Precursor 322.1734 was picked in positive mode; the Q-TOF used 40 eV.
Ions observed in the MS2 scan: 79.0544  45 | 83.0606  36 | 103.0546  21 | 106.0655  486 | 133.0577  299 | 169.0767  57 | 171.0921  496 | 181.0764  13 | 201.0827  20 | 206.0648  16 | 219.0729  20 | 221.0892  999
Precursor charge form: [M+H]+
Neutral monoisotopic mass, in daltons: 321.1653
Molecular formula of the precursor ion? C17H22F2N3O+
m/z 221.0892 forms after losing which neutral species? C5H11NO
Candidate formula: C17H21F2N3O
Identify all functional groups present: amide; benzene ring; imidazole
Deduced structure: CCCCC(=O)NC(Cc1nccn1C(F)F)c1ccccc1
Name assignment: N-{2-[1-(difluoromethyl)-1H-imidazol-2-yl]-1-phenylethyl}pentanamide
